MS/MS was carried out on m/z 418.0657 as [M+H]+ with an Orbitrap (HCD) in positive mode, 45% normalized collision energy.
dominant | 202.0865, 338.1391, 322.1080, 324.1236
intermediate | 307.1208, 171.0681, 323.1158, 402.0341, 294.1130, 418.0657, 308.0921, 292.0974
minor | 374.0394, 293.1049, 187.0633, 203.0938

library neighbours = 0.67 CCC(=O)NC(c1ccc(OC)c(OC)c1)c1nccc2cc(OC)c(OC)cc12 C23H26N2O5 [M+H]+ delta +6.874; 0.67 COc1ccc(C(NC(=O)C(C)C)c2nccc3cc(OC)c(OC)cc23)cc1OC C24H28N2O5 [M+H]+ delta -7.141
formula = C20H20BrNO4
fragments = 402.0341 C19H17BrNO4+, 338.1391 C20H20NO4+, 324.1236 C19H18NO4+, 323.1158 C19H17NO4+, 322.1080 C19H16NO4+, 307.1208 C19H17NO3+, 202.0865 C12H12NO2+, 171.0681 C11H9NO+
neutral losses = BrH (hydrogen bromide) to 338.1391
rdbe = 11
class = Benzylisoquinolines
groups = methoxy; benzene ring; pyridine; aryl bromide
smiles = COc1cc(Br)c(Cc2nccc3cc(OC)c(OC)cc23)cc1OC
